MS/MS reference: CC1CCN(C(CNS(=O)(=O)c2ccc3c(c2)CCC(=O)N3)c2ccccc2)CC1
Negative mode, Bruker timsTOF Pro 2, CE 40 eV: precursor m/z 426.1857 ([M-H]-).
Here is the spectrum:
145.0539	201
146.0615	270
160.0639	75
161.0485	179
209.0155	158
210.0231	1000
225.0340	76
235.0992	44
237.0338	194
426.1876	479
CCS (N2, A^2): 210.2
